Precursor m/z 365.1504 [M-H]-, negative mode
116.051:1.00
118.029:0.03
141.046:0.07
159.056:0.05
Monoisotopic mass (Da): 366.1580. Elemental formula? C21H22N2O4. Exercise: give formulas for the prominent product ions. 159.056 C9H7N2O-, 141.046 C9H5N2-, 116.051 C8H6N-. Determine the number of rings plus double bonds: 12. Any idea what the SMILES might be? COC(=O)CC(C)(NC(=O)c1cc2ccccc2[nH]1)c1cccc(OC)c1. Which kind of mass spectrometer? Bruker timsTOF Pro 2. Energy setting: 60 eV. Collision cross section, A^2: 188.2.
